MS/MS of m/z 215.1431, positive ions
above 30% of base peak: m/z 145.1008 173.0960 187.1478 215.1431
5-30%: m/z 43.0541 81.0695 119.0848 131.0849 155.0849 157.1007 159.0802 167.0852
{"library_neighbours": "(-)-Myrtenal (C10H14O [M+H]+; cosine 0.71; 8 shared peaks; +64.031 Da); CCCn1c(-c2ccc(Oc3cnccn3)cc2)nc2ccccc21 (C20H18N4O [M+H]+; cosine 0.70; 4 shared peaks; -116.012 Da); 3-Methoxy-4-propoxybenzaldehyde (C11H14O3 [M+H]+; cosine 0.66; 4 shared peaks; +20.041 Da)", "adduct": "[M+H-2H2O]+", "candidate_formulas": "C15H22O3 (+0.2 ppm), C13H24F2S (+1.1 ppm), C10H23ClN4O (+3.7 ppm), C9H23N4O2P (+4.4 ppm); 6 CHNOPSFCl formulas within 5 ppm", "formula": "C15H22O3", "fragments": "187.1478 C14H19+, 173.0960 C12H13O+, 157.1007 C12H13+, 145.1008 C11H13+, 43.0541 C3H7+", "np_class": "Terpenoids / Sesquiterpenoids / Guaiane sesquiterpenoids", "smiles": "CC(C)=C1CC2(O)C(CCC2(C)O)C(C)=CC1=O", "name": "Procurcumadiol", "main_genus": "Curcuma", "instrument": "Orbitrap ID-X", "collision_energy": "NCE 30"}
